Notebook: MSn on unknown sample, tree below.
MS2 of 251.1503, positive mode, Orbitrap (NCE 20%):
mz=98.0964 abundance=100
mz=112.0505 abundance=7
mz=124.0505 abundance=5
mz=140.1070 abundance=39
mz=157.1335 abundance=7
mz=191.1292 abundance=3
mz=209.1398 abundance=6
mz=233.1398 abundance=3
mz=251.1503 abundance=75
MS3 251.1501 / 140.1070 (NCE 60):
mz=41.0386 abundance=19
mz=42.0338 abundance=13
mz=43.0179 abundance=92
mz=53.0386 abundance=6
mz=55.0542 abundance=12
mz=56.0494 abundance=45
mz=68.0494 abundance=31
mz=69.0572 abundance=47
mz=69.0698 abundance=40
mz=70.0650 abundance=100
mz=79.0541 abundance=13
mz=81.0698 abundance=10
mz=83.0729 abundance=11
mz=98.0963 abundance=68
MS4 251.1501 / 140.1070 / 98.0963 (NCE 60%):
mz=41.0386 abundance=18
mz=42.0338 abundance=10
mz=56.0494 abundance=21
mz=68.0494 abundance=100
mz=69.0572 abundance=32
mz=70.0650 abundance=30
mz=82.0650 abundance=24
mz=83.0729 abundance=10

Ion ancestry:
C12H19N4O2+, minus C4H5N3O gives C8H14NO+, minus C2H2O gives C6H12N+
{"adduct": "[M+H]+", "formula": "C12H18N4O2", "smiles": "C1CC(NC(=O)c2cnc[nH]2)C(C)CN1C(C)=O"}
